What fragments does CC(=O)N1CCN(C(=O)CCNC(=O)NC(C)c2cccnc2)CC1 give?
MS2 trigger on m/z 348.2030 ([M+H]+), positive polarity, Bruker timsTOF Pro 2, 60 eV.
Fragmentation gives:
strong (>30%): 87.0917 106.0654
medium (5-30%): 80.0496 86.0602 112.0759 113.0712 129.1024 149.0714
Ion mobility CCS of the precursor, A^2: 174.9
